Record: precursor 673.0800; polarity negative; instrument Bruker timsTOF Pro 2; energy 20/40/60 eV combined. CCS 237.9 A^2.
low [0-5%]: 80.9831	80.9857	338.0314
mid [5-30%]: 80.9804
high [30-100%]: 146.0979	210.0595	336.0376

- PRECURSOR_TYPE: [2M-H]-
- Formula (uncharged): C15H15NO4S2
- Which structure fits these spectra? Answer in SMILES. CC1CCN(S(=O)(=O)c2cc(C(=O)O)cs2)c2ccccc21
